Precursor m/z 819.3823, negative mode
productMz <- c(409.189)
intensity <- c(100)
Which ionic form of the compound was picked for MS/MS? [2M-H]-. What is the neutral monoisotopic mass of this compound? 410.1954. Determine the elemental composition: C22H26N4O4. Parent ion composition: C44H51N8O8-. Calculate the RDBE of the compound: 12. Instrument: Bruker timsTOF Pro 2. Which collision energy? 20 eV. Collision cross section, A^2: 268.4.
